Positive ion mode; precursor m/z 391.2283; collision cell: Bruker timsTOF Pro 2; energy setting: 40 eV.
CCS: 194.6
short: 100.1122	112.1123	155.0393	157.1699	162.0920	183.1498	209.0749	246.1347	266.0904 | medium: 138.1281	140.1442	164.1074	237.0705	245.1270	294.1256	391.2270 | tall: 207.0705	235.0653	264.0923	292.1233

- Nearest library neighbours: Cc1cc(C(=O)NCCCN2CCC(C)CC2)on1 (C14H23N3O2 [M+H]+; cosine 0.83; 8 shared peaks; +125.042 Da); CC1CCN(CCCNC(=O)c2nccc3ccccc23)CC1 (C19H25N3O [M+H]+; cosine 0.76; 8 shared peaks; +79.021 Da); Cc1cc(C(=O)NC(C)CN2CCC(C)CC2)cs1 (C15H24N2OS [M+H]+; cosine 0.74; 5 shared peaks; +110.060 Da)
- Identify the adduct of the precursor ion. [M+H]+
- What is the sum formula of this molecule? C19H30N6OS
- Assign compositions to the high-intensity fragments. 292.1233 C13H18N5OS+, 264.0923 C11H14N5OS+, 235.0653 C10H11N4OS+, 207.0705 C9H11N4S+, 138.1281 C9H16N+
- Best-matching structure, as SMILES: CSc1nc2nc(C)c(CC(=O)NCCCN3CCCCC3C)c(C)n2n1
